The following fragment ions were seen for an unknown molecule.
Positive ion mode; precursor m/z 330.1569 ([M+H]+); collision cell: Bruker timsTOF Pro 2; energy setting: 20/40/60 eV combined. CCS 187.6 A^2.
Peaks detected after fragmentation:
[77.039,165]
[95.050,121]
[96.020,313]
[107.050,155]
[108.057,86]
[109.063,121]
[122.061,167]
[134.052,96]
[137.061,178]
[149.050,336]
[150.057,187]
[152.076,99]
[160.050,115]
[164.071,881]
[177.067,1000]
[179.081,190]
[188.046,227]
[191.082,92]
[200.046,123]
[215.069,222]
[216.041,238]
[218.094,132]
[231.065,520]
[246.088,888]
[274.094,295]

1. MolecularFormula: C16H19N5O3
2. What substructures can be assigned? methoxy, benzene ring
3. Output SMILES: COc1ccc(-c2noc(-c3cn(C(C)(C)C)nn3)n2)c(OC)c1
